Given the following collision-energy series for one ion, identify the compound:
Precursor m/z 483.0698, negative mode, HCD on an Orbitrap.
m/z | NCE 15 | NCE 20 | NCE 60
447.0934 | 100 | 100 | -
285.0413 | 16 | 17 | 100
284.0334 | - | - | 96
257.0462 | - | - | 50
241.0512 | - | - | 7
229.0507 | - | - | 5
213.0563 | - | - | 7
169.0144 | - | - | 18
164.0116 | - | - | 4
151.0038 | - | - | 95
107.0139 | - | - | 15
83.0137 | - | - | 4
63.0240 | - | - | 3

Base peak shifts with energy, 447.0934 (C21H19O11-) first, then 285.0413 (C15H9O6-) at the top of the ramp.
Precursor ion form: [M+Cl]-
Interpreted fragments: 447.0934 C21H19O11-, 285.0413 C15H9O6-, 284.0334 C15H8O6-, 257.0462 C14H9O5-, 151.0038 C7H3O4-, 107.0139 C6H3O2-
Formula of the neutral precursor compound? C21H20O11
Identify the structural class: Phenylpropanoids and polyketides > Flavonoids > Flavonoid glycosides
Biosynthetic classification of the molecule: Shikimates and Phenylpropanoids; Flavonoids
Structure, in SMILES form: O=c1c(O)c(-c2ccc(O)cc2)oc2cc(OC3OC(CO)C(O)C(O)C3O)cc(O)c12
